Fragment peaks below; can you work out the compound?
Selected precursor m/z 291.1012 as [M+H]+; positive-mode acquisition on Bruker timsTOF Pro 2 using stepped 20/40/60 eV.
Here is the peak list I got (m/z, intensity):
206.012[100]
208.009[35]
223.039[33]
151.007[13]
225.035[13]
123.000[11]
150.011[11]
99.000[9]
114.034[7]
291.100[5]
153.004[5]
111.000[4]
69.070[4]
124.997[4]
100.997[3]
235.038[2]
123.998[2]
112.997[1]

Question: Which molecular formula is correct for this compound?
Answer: C14H15ClN4O
Question: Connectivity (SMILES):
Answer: CC1(NC(=O)c2cnn(-c3ccc(Cl)cc3)n2)CCC1
